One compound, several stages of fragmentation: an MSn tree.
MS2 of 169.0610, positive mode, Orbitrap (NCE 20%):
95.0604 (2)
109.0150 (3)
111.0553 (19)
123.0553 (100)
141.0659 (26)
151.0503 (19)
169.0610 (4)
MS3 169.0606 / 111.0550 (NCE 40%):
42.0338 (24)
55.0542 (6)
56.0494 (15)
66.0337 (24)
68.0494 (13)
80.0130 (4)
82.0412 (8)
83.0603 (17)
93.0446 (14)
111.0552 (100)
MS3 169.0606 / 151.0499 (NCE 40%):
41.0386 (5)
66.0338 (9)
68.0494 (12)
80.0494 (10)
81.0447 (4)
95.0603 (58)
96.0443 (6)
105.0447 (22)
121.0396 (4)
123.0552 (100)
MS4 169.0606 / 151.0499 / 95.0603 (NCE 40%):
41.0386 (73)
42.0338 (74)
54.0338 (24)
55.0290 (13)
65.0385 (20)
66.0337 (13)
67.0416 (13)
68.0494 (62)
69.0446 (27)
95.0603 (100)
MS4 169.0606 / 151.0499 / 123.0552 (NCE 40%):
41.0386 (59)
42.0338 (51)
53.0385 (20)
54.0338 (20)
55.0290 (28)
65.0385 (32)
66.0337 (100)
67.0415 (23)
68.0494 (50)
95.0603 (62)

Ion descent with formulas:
C7H9N2O3+, minus C2H2O2 gives C5H7N2O+
C7H9N2O3+, minus H2O gives C7H7N2O2+, minus C2O2 gives C5H7N2+
C7H9N2O3+, minus H2O gives C7H7N2O2+, minus CO gives C6H7N2O+
What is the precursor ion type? [M+H]+
Candidate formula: C7H8N2O3
2D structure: Cc1ccc(=O)n(CC(=O)O)n1
